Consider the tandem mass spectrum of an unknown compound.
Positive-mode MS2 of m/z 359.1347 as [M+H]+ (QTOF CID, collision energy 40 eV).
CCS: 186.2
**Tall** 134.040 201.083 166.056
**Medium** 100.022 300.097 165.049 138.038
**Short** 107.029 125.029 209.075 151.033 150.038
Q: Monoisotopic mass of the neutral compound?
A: 358.1264
Q: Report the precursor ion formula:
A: C18H20FN4OS+
Q: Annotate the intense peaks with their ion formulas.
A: 201.083 C12H10FN2+, 166.056 C8H10N2S+, 134.040 C8H5FN+
Q: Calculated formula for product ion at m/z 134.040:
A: C8H5FN+
Q: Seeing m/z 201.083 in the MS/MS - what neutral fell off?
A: C6H10N2OS
Q: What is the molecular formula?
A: C18H19FN4OS
Q: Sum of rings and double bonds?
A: 11
Q: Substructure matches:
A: amide; tertiary amine; nitrile; benzene ring; pyrrolidine; thiazole; aryl fluoride
Q: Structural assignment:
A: CC(=O)NC1(c2nc(C)cs2)CCN(Cc2ccc(C#N)cc2F)C1
Q: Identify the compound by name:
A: N-{1-[(4-cyano-2-fluorophenyl)methyl]-3-(4-methyl-1,3-thiazol-2-yl)pyrrolidin-3-yl}acetamide
